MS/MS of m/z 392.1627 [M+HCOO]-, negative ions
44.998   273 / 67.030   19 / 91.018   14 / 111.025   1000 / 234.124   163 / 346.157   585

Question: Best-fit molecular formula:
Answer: C18H22FN3O3
Question: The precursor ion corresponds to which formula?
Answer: C19H23FN3O5-
Question: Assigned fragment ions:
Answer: 346.157 C18H21FN3O3-, 234.124 C12H16N3O2-, 111.025 C6H4FO-
Question: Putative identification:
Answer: rac-3-(2-fluorophenoxy)-N-[(1R,2R)-2-hydroxy-4-[(1H-imidazol-1-yl)methyl]cyclopentyl]propanamide
Question: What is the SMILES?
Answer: O=C(CCOc1ccccc1F)NC1CC(Cn2ccnc2)CC1O
Question: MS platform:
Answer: Orbitrap ID-X
Question: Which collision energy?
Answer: NCE 15/20/60 merged
